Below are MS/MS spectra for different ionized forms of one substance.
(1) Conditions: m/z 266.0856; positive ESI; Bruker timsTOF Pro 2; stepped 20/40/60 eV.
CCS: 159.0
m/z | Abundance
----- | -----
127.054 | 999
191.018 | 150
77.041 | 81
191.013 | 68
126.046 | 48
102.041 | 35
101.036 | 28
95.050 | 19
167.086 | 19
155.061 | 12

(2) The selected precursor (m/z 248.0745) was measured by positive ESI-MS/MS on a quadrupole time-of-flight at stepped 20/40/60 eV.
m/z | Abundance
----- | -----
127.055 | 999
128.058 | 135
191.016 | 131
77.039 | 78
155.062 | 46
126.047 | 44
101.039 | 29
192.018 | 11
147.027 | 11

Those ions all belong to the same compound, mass 265.0783 from 266.0856 as [M+H]+, 265.0778 from 248.0745 as [M+H-H2O]+.
{"formula": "C13H15NO3S", "fragments": "from the [M+H-H2O]+ precursor, 191.016 C10H7O2S+, 127.055 C10H7+, 126.047 C10H6+, 77.039 C6H5+", "smiles": "O=S(=O)(NCC(C)O)c1ccc2ccccc2c1"}
